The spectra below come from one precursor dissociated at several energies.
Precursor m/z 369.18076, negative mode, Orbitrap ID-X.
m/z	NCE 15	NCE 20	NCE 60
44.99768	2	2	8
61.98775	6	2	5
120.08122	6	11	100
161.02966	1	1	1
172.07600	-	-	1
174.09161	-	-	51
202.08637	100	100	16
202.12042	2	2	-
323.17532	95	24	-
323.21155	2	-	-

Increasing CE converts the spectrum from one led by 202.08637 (C12H12NO2-) to one led by 120.08122 (C8H10N-).
1. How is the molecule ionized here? [M+HCOO]-
2. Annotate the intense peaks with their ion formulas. 323.17532 C20H23N2O2-, 202.08637 C12H12NO2-, 174.09161 C11H12NO-, 120.08122 C8H10N-
3. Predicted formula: C20H24N2O2
4. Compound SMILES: Cc1cc(C)cc(NC(=O)CCC(=O)Nc2cc(C)cc(C)c2)c1
